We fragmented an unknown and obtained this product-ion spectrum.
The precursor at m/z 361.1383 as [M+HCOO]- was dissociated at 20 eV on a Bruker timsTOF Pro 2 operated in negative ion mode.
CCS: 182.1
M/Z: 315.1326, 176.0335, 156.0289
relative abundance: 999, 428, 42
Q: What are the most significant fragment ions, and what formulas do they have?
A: 315.1326 C15H18F3N2O2-, 176.0335 C7H5F3NO-
Q: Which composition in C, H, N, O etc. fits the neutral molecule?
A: C15H19F3N2O2
Q: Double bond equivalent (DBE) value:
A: 6
Q: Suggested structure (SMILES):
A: CC1CCCCC1NC(=O)Cn1cccc(C(F)(F)F)c1=O
